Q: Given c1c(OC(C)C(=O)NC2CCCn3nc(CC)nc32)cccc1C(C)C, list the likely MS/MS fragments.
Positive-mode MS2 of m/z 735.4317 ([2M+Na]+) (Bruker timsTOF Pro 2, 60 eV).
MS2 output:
idx,mass,height,annotation
1,187.0992,90,C10H11N4+
2,243.1246,32,C13H15N4O+
3,379.2112,999,C20H28N4NaO2+
CCS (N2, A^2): 280.5
